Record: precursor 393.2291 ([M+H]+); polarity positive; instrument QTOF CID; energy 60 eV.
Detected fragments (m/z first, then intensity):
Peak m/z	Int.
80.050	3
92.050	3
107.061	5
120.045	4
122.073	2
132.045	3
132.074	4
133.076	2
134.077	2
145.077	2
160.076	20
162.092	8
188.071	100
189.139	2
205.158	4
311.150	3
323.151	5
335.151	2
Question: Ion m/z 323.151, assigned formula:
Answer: C18H19N4O2+
Question: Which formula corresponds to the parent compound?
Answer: C23H28N4O2
Question: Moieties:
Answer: amide; lactam; aniline nitrogen; benzene ring; pyridine
Question: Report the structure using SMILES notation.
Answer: O=C(NCc1ccnc(N2CCCCCC2)c1)c1ccc(N2CCCC2=O)cc1
